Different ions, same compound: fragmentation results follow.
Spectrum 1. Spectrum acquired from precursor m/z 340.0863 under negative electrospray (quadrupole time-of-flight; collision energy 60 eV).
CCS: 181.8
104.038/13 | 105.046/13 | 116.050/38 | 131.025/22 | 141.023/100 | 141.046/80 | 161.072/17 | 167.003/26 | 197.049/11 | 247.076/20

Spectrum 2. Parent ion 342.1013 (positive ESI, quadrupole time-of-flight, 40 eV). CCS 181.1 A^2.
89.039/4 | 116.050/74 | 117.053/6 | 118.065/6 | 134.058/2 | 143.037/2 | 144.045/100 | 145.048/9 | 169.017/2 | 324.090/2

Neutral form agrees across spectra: 341.0936 from 340.0863 as [M-H]-, 341.0940 from 342.1013 as [M+H]+.
formula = C18H16ClN3O2
fragments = from the [M+H]+ precursor, 144.045 C9H6NO+; 118.065 C8H8N+; 116.050 C8H6N+
smiles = CCC(=O)Nc1ccc(Cl)c(NC(=O)c2cccc3cc[nH]c23)c1
